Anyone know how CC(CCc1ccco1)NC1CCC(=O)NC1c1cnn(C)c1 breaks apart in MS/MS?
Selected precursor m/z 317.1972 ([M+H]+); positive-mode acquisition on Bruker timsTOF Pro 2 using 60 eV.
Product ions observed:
above 30% of base peak: m/z 81.034; 95.060
5-30%: m/z 80.050; 82.065; 83.060; 92.050; 97.076; 106.066; 107.060; 109.076; 118.053; 119.060; 121.064; 123.080; 124.088; 133.076; 134.072; 135.080; 136.088; 150.103
CCS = 173.9
